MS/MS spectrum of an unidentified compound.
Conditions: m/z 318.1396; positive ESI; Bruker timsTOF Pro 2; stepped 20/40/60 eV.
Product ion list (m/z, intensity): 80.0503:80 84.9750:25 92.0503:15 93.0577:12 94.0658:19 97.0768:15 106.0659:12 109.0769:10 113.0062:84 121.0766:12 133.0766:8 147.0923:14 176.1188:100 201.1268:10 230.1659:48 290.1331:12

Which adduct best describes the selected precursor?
[M+H]+
Molecular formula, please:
C15H19N5OS
Structure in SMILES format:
CCc1nnsc1C(=O)N1CCN(Cc2ccncc2)CC1
